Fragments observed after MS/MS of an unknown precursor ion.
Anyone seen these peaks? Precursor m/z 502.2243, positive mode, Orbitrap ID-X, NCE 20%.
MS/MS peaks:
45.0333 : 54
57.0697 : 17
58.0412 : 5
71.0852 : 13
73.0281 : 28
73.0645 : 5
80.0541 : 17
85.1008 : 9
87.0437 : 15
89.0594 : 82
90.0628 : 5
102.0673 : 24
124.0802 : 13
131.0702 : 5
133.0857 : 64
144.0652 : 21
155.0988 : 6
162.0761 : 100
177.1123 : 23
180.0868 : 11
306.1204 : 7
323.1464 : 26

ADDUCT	[M+H]+
FORMULA	C18H35N3O13
SMILES	NC1C(OC2C(CO)OC(OC3C(CO)OC(O)C(N)C3O)C(N)C2O)OC(CO)C(O)C1O
NAME	D-Glucosaminide
REPORTED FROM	Mycosphaerella pinodes
